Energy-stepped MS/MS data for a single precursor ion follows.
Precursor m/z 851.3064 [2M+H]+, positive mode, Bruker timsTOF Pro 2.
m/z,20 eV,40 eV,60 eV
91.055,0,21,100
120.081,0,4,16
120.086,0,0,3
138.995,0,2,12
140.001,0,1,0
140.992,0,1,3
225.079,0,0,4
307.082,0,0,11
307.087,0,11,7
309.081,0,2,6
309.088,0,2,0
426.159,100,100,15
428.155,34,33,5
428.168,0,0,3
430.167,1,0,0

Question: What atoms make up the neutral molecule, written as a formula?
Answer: C23H24ClN3O3
Question: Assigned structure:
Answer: O=C1CC(C(=O)N2CCN(C(=O)c3ccccc3Cl)CC2)CN1Cc1ccccc1
